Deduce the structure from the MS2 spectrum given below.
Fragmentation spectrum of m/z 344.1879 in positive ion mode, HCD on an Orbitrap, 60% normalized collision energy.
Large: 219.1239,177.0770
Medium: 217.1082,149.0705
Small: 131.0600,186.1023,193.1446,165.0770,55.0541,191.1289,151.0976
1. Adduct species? [M+H]+
2. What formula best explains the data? C18H22FN5O
3. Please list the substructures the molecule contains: aniline nitrogen, urea, benzene ring, pyrrolidine, pyrimidine, aryl fluoride
4. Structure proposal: Cc1ccc(NC(=O)Nc2c(C)nc(N3CCCC3)nc2C)cc1F
